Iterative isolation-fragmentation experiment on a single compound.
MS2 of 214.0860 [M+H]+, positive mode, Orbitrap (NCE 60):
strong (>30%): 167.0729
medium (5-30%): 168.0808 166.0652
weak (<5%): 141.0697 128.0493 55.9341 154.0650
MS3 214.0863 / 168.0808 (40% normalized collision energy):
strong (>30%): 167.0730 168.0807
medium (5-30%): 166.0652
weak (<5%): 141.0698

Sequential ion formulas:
C13H12NO2+, minus CH2O2 gives C12H10N+
Candidate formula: C13H11NO2. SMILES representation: O=C(O)C1(c2nccc3ccccc23)CC1.
